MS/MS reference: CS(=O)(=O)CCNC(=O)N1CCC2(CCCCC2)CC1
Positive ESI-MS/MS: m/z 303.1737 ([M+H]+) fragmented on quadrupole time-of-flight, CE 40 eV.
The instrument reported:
81.071(32) C6H9+
95.086(43) C7H11+
100.076(10) C5H10NO+
109.102(20) C8H13+
112.076(8) C6H10NO+
135.117(10) C10H15+
137.133(6) C10H17+
138.128(6) C9H16N+
152.107(21) C9H14NO+
152.144(10) C10H18N+
154.160(10) C10H20N+
180.139(100) C11H18NO+
